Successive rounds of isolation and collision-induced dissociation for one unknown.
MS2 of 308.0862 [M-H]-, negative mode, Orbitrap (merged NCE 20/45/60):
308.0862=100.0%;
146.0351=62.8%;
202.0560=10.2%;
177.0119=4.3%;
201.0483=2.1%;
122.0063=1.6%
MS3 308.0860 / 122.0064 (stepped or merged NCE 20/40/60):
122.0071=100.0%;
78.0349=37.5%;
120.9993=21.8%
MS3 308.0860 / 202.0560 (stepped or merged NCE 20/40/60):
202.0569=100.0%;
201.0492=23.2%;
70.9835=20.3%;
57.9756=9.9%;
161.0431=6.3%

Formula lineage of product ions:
C17H14N3OS-, minus C6H4NO gives C11H10N2S-
{"formula": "C17H15N3OS", "smiles": "Cc1ccc(-c2csc(NC(=O)c3ccncc3)n2)cc1C"}
